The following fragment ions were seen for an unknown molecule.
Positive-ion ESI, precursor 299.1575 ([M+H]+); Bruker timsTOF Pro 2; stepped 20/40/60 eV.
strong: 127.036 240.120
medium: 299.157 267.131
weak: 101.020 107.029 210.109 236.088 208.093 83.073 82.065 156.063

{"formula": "C15H20F2N2O2", "smiles": "CNC(=O)C1(COC)CCCN1Cc1cc(F)ccc1F", "name": "1-[(2,5-difluorophenyl)methyl]-2-(methoxymethyl)-N-methylpyrrolidine-2-carboxamide"}
